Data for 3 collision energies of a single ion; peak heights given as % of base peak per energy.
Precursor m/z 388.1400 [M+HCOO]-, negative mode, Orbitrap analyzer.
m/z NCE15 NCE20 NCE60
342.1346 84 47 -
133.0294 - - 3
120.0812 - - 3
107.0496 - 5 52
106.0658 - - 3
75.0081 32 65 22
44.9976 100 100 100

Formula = C19H21NO5
Smiles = Cc1ccccc1OCC(=O)NCC(C)(O)c1ccc2c(c1)OCO2
